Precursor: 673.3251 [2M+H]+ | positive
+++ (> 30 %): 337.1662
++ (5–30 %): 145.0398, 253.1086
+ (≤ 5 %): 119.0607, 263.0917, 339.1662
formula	C19H20N4O2
groups	amide, benzene ring, imidazole
smiles	CC(C)(C)C(=O)Nc1ccc(NC(=O)c2ccc3[nH]cnc3c2)cc1
instrument	Bruker timsTOF Pro 2
collision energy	stepped 20/40/60 eV
ccs	258.5
